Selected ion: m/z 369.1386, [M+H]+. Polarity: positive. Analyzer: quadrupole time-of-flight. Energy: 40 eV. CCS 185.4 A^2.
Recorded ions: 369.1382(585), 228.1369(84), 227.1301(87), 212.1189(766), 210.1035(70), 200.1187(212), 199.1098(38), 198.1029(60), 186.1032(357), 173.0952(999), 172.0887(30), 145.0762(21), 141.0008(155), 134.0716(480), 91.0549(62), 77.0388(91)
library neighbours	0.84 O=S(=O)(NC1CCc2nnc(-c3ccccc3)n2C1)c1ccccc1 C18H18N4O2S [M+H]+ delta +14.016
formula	C19H20N4O2S
fragments	227.1301 C13H15N4+; 212.1189 C13H14N3+; 210.1035 C13H12N3+; 200.1187 C12H14N3+; 186.1032 C11H12N3+; 141.0008 C6H5O2S+; 134.0716 C7H8N3+; 77.0388 C6H5+
groups	sulfonamide, benzene ring
smiles	O=S(=O)(NC1CCc2nnc(Cc3ccccc3)n2C1)c1ccccc1
